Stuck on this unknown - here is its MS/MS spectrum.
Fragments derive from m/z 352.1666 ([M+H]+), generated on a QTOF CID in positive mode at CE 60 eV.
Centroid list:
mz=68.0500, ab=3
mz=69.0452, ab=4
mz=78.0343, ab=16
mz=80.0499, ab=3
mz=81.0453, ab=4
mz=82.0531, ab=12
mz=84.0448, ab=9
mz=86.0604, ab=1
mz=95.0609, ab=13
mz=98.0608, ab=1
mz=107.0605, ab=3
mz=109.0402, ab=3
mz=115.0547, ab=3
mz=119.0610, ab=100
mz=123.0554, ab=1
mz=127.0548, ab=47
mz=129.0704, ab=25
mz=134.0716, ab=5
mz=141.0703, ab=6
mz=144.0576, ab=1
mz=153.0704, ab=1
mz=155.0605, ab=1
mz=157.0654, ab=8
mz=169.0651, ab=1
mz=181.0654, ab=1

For [M+H]+ the neutral molecule weighs 352.1666 - 1.0073 = 351.1593.
Accurate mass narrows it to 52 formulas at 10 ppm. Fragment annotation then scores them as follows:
C17H22FN3O4 -0.3 ppm, 97%
C13H21N9OS +1.0 ppm, 97%
C20H21N3O3 +2.9 ppm, 97%
C13H18FN9O2 +7.3 ppm, 100%
C15H19F2N7O -7.4 ppm, 100%
Tied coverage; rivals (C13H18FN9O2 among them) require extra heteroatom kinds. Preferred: C20H21N3O3, +2.9 ppm, RDBE 12.
Fragment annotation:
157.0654 C11H9O+, loss of C9H13N3O2
141.0703 C11H9+, loss of C9H13N3O3
129.0704 C10H9+, loss of C10H13N3O3
127.0548 C10H7+, loss of C10H15N3O3
119.0610 C7H7N2+, loss of C13H15NO3
95.0609 C5H7N2+, loss of C15H15NO3
84.0448 C4H6NO+, loss of C16H16N2O2
82.0531 C4H6N2+, loss of C16H16NO3
78.0343 C5H4N+, loss of C15H18N2O3
Fragment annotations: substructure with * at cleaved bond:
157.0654 *COc1ccc2ccccc2c1
129.0704 *c1ccc2ccccc2c1
127.0548 *c1ccc2ccccc2c1
95.0609 *CC(*)c1ncc[nH]1
Output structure c1cc(OCC(=O)N2CC(OC)CC2c2ncc[nH]2)cc2ccccc12, formula C20H21N3O3.
